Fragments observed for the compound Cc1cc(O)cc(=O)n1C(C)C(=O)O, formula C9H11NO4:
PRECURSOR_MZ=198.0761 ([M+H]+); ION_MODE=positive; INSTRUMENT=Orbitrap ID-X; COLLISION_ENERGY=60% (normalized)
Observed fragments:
[41.038, 16] <C3H5+>,
[42.034, 86],
[53.038, 12],
[67.017, 8],
[68.013, 64],
[68.997, 7],
[69.033, 100],
[84.044, 83] <C4H6NO+>,
[86.003, 11],
[108.044, 12] <C6H6NO+>,
[110.060, 83] <C6H8NO+>,
[126.055, 39] <C6H8NO2+>,
[152.069, 13]
